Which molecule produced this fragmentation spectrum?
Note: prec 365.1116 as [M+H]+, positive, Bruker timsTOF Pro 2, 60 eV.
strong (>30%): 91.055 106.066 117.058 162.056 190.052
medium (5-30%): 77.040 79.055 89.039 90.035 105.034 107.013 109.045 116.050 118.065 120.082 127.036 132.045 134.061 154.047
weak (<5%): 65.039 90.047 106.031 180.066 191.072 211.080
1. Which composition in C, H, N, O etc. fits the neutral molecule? C18H15F3N2O3
2. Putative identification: 3-(2-oxo-1,3-oxazolidin-3-yl)-N-[2-(2,2,2-trifluoroethyl)phenyl]benzamide
3. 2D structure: O=C(Nc1ccccc1CC(F)(F)F)c1cccc(N2CCOC2=O)c1
